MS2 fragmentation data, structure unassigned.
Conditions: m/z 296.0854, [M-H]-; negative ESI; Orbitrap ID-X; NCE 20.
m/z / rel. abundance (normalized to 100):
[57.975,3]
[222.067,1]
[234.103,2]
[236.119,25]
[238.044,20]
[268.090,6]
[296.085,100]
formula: C16H15N3OS
class: Benzoxazines
smiles: Cn1c(C#N)ccc1-c1ccc2c(c1)C(C)(C)OC(=S)N2
name: Tanaproget
